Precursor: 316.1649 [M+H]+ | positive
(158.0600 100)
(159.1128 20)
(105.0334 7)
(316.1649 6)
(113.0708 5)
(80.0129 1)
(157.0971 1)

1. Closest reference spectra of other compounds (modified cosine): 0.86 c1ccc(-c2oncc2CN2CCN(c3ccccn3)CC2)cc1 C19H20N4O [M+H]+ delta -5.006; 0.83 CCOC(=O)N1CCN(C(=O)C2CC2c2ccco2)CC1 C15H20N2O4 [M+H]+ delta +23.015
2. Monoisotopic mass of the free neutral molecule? 315.1583
3. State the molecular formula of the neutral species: C17H21N3O3
4. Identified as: ETHYL 4-[(5-PHENYL-1,2-OXAZOL-4-YL)METHYL]PIPERAZINE-1-CARBOXYLATE
5. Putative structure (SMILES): CCOC(=O)N1CCN(Cc2cnoc2-c2ccccc2)CC1
6. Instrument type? Orbitrap ID-X
7. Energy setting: 20% (normalized)
